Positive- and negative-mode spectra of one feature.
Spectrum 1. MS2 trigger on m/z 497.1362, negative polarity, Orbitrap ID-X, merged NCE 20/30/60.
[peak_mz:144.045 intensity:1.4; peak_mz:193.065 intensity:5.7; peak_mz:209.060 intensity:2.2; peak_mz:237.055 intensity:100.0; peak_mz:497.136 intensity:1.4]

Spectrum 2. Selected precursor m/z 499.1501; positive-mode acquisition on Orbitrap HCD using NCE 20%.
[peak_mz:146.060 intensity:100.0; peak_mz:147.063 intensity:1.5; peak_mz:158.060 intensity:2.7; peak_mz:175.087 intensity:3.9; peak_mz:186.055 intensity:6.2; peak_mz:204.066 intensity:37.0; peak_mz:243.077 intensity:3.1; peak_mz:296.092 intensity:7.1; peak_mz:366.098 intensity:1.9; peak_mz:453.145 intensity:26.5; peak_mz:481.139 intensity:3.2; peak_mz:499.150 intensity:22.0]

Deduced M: 498.1435 from 497.1362 as [M-H]-, 498.1428 from 499.1501 as [M+H]+.
{"formula": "C28H22N2O7", "fragments": "from the [M-H]- precursor, 237.055 C15H9O3-, 193.065 C14H9O-", "smiles": "O=C(COc1ccc2c(-c3ccccc3)cc(=O)oc2c1)NC(Cc1c[nH]c2ccc(O)cc12)C(=O)O", "name": "EiM07-29406"}
